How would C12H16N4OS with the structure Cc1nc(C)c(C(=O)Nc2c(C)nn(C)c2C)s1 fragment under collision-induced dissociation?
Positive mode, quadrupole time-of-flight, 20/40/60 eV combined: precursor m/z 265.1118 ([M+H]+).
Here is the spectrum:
265.112, 1.00; 152.082, 0.11; 140.017, 0.35; 124.087, 0.17; 114.037, 0.26; 112.022, 0.33; 109.076, 0.10; 70.995, 0.18
CCS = 165.9
